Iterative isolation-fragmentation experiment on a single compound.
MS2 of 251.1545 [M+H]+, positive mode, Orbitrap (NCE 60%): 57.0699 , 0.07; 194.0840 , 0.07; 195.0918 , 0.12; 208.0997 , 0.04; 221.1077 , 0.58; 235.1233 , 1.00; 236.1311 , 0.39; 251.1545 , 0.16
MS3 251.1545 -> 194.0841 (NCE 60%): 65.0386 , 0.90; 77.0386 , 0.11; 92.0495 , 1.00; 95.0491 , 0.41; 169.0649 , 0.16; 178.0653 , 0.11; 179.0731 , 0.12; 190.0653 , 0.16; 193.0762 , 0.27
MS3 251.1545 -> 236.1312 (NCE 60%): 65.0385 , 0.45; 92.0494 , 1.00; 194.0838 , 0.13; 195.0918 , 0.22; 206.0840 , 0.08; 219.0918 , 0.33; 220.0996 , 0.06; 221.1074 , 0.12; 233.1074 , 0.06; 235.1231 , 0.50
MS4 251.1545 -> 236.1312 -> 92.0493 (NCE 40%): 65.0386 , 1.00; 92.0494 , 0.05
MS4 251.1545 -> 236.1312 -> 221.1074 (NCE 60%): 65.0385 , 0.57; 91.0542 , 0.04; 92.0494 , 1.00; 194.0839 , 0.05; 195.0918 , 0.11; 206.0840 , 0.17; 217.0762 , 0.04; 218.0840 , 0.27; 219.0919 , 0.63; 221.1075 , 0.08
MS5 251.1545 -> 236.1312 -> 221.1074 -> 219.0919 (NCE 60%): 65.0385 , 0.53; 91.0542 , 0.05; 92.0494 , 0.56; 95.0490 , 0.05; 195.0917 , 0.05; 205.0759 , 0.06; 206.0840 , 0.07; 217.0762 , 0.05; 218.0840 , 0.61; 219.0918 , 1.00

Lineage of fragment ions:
C17H19N2+ -(C4H9)-> C13H10N2+
C17H19N2+ -(CH3)-> C16H16N2+ -(CH3)-> C15H13N2+ -(H2)-> C15H11N2+
{"formula": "C17H18N2", "smiles": "CC(C)(C)c1ccc(-c2nc3ccccc3[nH]2)cc1"}
